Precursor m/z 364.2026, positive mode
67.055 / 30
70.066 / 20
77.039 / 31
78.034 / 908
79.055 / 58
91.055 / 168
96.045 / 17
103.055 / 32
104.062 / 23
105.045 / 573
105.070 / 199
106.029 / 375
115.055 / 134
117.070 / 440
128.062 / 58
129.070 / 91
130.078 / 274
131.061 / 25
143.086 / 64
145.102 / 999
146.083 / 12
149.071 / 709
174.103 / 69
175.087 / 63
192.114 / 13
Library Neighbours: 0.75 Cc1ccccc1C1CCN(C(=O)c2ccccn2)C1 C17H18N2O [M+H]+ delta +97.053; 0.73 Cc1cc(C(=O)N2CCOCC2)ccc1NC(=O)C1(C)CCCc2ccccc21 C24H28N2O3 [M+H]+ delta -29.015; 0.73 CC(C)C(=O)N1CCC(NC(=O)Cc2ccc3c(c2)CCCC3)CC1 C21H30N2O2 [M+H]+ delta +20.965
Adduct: [M+H]+
Formula: C22H25N3O2
Precursor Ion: C22H26N3O2+
Smiles: O=C(Cc1ccc2c(c1)CCCC2)N1CCN(C(=O)c2ccccn2)CC1
Instrument: Bruker timsTOF Pro 2
Collision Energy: 60 eV
Ccs: 180.8
